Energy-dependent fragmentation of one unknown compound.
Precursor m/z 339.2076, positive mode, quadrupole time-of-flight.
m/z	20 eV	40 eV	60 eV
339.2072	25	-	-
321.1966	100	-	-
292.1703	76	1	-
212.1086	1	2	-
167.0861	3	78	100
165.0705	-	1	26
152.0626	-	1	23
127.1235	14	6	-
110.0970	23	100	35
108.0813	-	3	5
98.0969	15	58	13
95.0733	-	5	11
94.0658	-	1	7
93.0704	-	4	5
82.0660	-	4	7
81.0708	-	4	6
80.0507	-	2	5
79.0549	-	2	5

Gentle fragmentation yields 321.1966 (C21H25N2O+) as the main ion, while stronger fragmentation makes 167.0861 (C13H11+) the main ion.
State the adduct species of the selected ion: [M+H]+. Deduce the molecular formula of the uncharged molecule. C21H26N2O2. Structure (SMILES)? CC(NC(=O)Cc1ccc(-c2ccccc2)cc1)C1(O)CCNCC1.
